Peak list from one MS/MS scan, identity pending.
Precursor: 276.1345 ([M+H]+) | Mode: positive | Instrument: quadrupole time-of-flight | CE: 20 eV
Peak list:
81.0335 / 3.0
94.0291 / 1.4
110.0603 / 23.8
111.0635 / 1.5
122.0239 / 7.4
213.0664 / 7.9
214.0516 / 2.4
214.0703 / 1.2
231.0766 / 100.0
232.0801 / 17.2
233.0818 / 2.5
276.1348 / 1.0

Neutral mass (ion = [M+H]+): 276.1345 - 1.0073 = 275.1272 Da.
We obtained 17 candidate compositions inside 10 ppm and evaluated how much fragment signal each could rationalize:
C14H17N3O3 +0.8 ppm, 81%
C12H19F2N3S +1.6 ppm, 59%
C11H21ClF3NO +3.1 ppm, 59%
C9H18ClN7O +4.0 ppm, 81%
Rather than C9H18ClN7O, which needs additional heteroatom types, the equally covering C14H17N3O3 is selected (+0.8 ppm, RDBE 8).
Which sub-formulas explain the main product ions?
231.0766 C12H11N2O3+, loss of dimethylamine or ethylamine (C2H7N)
213.0664 C12H9N2O2+, loss of C2H9NO
122.0239 C6H4NO2+, loss of C8H14N2O
110.0603 C6H8NO+, loss of C8H10N2O2
Which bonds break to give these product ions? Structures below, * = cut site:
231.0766 *C(CNC(=O)c1ncccc1O)c1ccco1
213.0664 *c1cccnc1C(=O)NCC(*)c1ccco1
122.0239 *C(=O)c1ncccc1O
The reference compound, c1(C(CNC(=O)c2ncccc2O)N(C)C)ccco1, has the formula C14H17N3O3.
